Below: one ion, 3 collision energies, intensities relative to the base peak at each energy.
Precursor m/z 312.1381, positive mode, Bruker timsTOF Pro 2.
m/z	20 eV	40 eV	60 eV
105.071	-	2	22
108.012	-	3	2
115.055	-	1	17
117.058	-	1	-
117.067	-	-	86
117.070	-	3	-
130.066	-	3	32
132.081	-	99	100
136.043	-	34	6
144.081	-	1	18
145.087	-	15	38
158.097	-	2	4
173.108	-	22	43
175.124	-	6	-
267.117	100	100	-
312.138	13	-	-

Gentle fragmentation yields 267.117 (C13H19N2O2S+) as the main ion, while stronger fragmentation makes 132.081 (C9H10N+) the main ion.
{"adduct": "[M+H]+", "fragments": "267.117 C13H19N2O2S+; 173.108 C11H13N2+; 144.081 C10H10N+; 136.043 C4H10NO2S+; 132.081 C9H10N+; 130.066 C9H8N+; 115.055 C9H7+; 105.071 C8H9+", "formula": "C14H21N3O3S", "smiles": "CCS(=O)(=O)NCCN1CCc2ccccc2C1C(N)=O"}
